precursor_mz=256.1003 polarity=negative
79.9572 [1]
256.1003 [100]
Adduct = [M-H]-
Neutral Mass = 257.1086
Formula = C12H19NO3S
Smiles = CCN(CCCS(=O)(=O)O)c1cccc(C)c1
Instrument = Orbitrap ID-X
Collision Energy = NCE 20%
